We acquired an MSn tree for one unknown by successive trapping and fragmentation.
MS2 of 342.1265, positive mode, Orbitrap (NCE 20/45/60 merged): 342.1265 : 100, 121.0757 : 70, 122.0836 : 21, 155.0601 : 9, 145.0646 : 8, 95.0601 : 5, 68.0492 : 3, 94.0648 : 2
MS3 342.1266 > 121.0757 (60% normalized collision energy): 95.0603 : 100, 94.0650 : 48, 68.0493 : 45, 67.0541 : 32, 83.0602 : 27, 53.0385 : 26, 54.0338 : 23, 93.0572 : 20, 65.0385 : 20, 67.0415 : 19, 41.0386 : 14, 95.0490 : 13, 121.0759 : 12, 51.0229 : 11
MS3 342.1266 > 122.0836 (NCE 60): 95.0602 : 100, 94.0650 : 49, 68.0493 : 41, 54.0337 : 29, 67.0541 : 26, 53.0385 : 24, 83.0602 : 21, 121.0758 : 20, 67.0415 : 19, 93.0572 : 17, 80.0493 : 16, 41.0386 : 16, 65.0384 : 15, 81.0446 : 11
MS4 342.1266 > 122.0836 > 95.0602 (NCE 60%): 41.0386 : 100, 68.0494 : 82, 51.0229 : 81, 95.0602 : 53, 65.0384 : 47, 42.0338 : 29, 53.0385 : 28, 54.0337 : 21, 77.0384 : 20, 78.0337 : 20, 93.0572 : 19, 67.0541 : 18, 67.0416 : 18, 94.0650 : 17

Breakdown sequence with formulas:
C18H20N3O2S+ -(C11H11NO2S)-> C7H9N2+
C18H20N3O2S+ -(C11H10NO2S)-> C7H10N2+ -(C2H3)-> C5H7N2+
Which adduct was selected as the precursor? [M+H]+. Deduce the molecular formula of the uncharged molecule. C18H19N3O2S. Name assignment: 4-methyl-1-{[1-(naphthalene-1-sulfonyl)azetidin-3-yl]methyl}-1H-pyrazole. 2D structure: Cc1cnn(CC2CN(S(=O)(=O)c3cccc4ccccc34)C2)c1.
